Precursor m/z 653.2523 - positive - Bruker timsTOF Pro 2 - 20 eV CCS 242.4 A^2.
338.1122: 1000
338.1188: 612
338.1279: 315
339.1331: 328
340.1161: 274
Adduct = [2M+Na]+
Formula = C15H22FNO3S
Precursor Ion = C30H44F2N2NaO6S2+
